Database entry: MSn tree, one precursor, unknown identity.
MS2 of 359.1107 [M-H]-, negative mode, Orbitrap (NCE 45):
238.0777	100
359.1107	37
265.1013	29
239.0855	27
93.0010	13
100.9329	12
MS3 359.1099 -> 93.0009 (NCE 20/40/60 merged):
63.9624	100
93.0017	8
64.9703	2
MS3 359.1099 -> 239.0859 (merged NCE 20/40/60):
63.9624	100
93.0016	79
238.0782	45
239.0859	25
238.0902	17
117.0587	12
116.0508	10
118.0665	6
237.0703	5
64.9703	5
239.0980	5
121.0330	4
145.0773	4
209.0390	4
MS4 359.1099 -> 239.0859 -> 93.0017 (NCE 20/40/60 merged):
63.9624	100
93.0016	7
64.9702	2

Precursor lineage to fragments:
C15H23N2O4S2- -(C13H18N2O2S)-> C2H5O2S-
C15H23N2O4S2- -(C4H8O2S)-> C11H15N2O2S- -(C9H10N2)-> C2H5O2S-
{"formula": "C15H24N2O4S2", "smiles": "CCS(=O)(=O)N1CCc2ccc(NS(=O)(=O)CC(C)C)cc2C1"}
